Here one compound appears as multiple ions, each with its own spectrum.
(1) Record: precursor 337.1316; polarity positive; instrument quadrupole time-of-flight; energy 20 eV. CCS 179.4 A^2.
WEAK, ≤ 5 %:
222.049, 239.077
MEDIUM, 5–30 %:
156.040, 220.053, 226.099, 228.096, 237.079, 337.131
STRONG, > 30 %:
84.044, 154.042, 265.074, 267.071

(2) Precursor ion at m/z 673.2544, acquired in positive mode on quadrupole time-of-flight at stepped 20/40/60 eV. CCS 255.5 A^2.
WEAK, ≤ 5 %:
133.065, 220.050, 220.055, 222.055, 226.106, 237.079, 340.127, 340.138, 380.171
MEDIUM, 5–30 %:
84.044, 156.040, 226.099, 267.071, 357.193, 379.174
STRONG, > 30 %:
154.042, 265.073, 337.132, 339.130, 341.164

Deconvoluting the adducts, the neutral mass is 336.1243 from 337.1316 as [M+H]+, 336.1236 from 673.2544 as [2M+H]+.
1. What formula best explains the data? C17H21ClN2O3
2. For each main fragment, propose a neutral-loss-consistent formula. from the [M+H]+ precursor, 265.074 C13H14ClN2O2+, 237.079 C12H14ClN2O+, 226.099 C12H17ClNO+, 154.042 C8H9ClN+, 84.044 C4H6NO+
3. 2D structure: CC1(C)COC(c2cccc(Cl)c2)CN1C(=O)C1CCC(=O)N1
